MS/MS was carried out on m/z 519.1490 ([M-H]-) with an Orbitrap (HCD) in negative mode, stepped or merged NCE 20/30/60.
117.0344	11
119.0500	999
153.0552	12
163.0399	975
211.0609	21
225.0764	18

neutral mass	520.1581
formula	C25H28O12
fragments	163.0399 C9H7O3-, 119.0500 C8H7O-
rdbe	12
class	Tannins / Hydrolyzable tannins
groups	carboxylic acid, ester, alcohol, methoxy, glycoside, benzene ring
smiles	COc1cc(C(=O)OCC2OC(Oc3ccccc3C=CC(=O)O)C(O)C(O)C2O)cc(OC)c1OC
